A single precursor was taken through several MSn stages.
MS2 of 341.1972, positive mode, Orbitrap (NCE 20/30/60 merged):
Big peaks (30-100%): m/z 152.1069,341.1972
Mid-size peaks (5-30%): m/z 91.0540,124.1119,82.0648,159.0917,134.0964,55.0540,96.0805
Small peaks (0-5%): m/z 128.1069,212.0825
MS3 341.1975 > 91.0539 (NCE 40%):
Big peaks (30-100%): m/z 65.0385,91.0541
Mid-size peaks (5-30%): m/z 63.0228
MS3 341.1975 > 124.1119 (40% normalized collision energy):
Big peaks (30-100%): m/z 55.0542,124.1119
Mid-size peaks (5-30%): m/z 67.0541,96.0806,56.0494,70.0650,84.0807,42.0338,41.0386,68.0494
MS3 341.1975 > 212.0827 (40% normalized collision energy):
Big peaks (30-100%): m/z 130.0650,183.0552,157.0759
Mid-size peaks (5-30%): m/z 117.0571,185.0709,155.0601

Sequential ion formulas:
C19H25N4O2+ -(C12H18N4O2)-> C7H7+
C19H25N4O2+ -(C11H11N3O2)-> C8H14N+
C19H25N4O2+ -(C7H15NO)-> C12H10N3O+
Question: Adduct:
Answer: [M+H]+
Question: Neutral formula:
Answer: C19H24N4O2
Question: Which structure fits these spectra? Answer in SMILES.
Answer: CNC(=O)c1cc2cc(NC(=O)C3CCN(C4CC4)CC3)ccc2[nH]1
